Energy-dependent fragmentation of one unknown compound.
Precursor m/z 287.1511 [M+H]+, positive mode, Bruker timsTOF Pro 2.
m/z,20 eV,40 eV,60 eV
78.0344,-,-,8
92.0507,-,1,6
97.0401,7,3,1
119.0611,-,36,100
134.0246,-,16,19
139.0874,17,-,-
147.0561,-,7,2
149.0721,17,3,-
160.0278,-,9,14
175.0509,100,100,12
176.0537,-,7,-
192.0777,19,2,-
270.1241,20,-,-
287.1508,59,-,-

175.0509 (C9H7N2O2+) is most intense at low collision energy but is overtaken by 119.0611 (C7H7N2+) at high collision energy.
Peak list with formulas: 270.1241 C15H16N3O2+, 192.0777 C9H10N3O2+, 175.0509 C9H7N2O2+, 160.0278 C8H4N2O2+, 149.0721 C8H9N2O+, 139.0874 C7H11N2O+, 134.0246 C7H4NO2+, 119.0611 C7H7N2+. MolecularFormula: C15H18N4O2. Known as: rac-(1R,5S)-3-[3-(1-methyl-1H-pyrazol-4-yl)furan-2-carbonyl]-3-azabicyclo[3.2.0]heptan-1-amine. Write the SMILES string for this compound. n1(C)cc(-c2ccoc2C(=O)N2CC3CCC3(N)C2)cn1.
